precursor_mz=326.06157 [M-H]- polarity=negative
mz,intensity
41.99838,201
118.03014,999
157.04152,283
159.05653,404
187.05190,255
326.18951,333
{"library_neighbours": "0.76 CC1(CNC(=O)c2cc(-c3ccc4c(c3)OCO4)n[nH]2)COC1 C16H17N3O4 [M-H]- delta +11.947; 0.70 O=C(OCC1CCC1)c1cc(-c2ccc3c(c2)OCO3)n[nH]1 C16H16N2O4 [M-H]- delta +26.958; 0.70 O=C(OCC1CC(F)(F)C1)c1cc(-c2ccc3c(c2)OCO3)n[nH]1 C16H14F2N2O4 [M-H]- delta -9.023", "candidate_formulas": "C9H18F4NO3PS (+2.2 ppm), C16H13N3O3S (+3.3 ppm), C7H17Cl2F2N5O3 (+3.7 ppm), C10H15F2N3O5S (-3.7 ppm), C14H15F2N3S2 (+4.0 ppm); 37 CHNOPSFCl formulas within 5 ppm", "formula": "C16H13N3O3S", "fragments": "187.05190 C10H7N2O2-; 159.05653 C9H7N2O-; 157.04152 C9H5N2O-; 41.99838 CNO-", "diagnostic_ions": "41.99838 = cyanate", "groups": "amide; benzene ring; thiophene; pyrazole", "smiles": "O=C(NCc1ccsc1)c1cc(-c2ccc3c(c2)OCO3)n[nH]1", "instrument": "Orbitrap ID-X", "collision_energy": "NCE 45"}
